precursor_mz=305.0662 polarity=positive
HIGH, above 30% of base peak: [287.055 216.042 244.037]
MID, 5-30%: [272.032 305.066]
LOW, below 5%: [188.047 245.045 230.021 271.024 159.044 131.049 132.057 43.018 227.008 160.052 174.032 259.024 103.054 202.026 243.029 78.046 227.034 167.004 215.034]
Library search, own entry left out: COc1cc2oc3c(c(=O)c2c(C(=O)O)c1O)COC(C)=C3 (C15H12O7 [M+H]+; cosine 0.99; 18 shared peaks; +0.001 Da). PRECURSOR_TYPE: [M+H-H2O]+. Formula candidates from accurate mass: C12H15FO9 (-1.6 ppm), C11H10F4N4O3 (+1.8 ppm), C15H14O8 (+1.9 ppm), C10H15ClN4O6 (+4.6 ppm); 39 CHNOPSFCl formulas within 5 ppm. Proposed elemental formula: C15H14O8. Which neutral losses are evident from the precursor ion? H2O (water) to 287.055. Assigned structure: COC(=O)c1c(O)c(O)cc2oc3c(c(=O)c12)COC(C)(O)C3. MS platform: Orbitrap ID-X, MSn scans merged into one pseudo-MS2. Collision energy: stepped or merged NCE 15/20/40/60.
